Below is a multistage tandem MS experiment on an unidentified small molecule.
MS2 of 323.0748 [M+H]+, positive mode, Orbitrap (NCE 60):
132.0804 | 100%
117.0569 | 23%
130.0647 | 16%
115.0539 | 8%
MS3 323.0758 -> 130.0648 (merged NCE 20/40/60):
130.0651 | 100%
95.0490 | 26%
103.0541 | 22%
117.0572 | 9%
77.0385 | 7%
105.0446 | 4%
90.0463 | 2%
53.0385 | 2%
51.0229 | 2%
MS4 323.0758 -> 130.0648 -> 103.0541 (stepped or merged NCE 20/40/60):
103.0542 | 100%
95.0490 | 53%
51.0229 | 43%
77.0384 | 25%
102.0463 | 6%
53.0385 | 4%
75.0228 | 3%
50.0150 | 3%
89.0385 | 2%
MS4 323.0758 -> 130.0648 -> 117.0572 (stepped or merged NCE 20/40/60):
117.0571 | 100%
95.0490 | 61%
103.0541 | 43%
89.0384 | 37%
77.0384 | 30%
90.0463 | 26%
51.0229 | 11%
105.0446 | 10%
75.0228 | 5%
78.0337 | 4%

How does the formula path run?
C16H14ClF2N2O+ -(C7H6ClF2NO)-> C9H8N+ -(CHN)-> C8H7+
C16H14ClF2N2O+ -(C7H6ClF2NO)-> C9H8N+ -(CH)-> C8H7N+
Question: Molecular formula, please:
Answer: C16H13ClF2N2O
Question: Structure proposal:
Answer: O=C(NC1CCc2ncccc2C1)c1cc(F)c(Cl)cc1F
